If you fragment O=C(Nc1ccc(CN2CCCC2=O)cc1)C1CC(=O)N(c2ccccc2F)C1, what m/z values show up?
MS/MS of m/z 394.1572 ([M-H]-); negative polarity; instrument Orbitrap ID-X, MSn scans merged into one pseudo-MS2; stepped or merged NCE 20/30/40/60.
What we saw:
strong (>30%): 84.045 [C4H6NO-] 271.109 [C15H15N2O3-]
medium (5-30%): 41.998 [CNO-] 243.114 [C14H15N2O2-]
weak (<5%): 53.003 [C3HO-] 186.056 [C11H8NO2-] 231.077 [C12H11N2O3-]
